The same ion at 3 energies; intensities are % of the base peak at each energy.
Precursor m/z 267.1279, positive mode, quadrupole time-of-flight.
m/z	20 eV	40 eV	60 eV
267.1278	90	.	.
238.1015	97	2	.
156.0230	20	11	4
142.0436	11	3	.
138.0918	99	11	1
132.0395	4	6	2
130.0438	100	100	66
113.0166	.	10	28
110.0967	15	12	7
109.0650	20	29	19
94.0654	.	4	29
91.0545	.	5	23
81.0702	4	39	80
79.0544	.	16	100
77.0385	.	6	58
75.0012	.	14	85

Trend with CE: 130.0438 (C4H8N3S+) dominant early, 79.0544 (C6H7+) dominant late.
How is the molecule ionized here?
[M+H]+
What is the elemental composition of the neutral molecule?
C12H18N4OS
Compound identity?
N-(5-ethyl-1,3,4-thiadiazol-2-yl)-6-azaspiro[2.5]octane-1-carboxamide
Report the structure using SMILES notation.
CCc1nnc(NC(=O)C2CC23CCNCC3)s1
